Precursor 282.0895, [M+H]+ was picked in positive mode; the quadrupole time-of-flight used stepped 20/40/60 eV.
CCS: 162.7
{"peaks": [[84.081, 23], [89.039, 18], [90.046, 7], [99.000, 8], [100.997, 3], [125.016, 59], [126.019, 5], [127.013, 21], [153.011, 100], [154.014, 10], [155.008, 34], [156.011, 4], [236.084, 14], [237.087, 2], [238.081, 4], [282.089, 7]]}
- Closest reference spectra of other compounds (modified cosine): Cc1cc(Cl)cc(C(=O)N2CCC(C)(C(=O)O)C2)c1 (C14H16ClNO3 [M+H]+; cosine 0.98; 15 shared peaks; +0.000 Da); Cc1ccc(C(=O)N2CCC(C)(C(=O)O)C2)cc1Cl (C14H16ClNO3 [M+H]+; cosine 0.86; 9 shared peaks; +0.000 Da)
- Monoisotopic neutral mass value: 281.0819
- Formula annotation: C14H16ClNO3
- Main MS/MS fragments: 236.084 C13H15ClNO+; 153.011 C8H6ClO+; 125.016 C7H6Cl+; 89.039 C7H5+; 84.081 C5H10N+
- Marker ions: 125.016 = chlorobenzyl
- What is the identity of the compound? 1-(3-chloro-4-methylbenzoyl)-2-methylpyrrolidine-2-carboxylic acid
- Proposed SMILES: Cc1ccc(C(=O)N2CCCC2(C)C(=O)O)cc1Cl
